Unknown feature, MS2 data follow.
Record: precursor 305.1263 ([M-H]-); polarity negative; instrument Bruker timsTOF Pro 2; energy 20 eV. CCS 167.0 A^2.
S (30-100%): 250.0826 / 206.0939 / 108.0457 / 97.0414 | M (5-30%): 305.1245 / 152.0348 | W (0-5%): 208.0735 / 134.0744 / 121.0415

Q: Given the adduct [M-H]-, what is the neutral mass? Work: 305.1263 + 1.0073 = 306.1336 Da.
Mass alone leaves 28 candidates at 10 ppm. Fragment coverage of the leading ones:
C14H18N4O4 +2.5 ppm, 100%
C12H23N2O5P -2.9 ppm, 100%
C9H19ClN8O2 +5.3 ppm, 100%
Rather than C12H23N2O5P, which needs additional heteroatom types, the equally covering C14H18N4O4 is selected (+2.5 ppm, RDBE 8).
Interpretation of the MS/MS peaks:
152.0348 C7H6NO3-, loss of C7H11N3O
108.0457 C6H6NO-, loss of C8H11N3O3
97.0414 C4H5N2O-, loss of C10H12N2O3
For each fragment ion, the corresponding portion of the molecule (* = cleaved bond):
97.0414 *Oc1cnn(C)c1
Our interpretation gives 3-ethyl-N-[(3S,4S)-4-[(1-methyl-1H-pyrazol-4-yl)oxy]oxolan-3-yl]-1,2-oxazole-4-carboxamide (C14H18N4O4): C1(Oc2cnn(C)c2)COCC1NC(=O)c1conc1CC
